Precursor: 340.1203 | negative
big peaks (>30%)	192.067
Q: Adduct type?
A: [M-H]-
Q: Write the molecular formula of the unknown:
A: C19H19NO5
Q: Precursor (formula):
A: C19H18NO5-
Q: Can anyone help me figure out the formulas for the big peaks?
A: 192.067 C10H10NO3-
Q: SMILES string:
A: O=C(NCC(C(=O)O)c1ccccc1)c1ccc2c(c1)OCCCO2
Q: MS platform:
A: Bruker timsTOF Pro 2
Q: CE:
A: stepped 20/40/60 eV
Q: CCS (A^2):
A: 194.6
